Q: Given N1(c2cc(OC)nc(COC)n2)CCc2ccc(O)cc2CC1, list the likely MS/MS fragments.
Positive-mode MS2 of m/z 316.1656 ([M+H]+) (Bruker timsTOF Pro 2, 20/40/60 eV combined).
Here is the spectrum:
Strong (>30%): [316.1664]
Medium (5-30%): [127.0548; 145.0654; 151.0747; 162.0919; 284.1401]
Weak (<5%): [82.0297; 105.0705; 115.0550; 117.0702; 133.0643; 140.0825; 164.0827]
CCS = 173.5
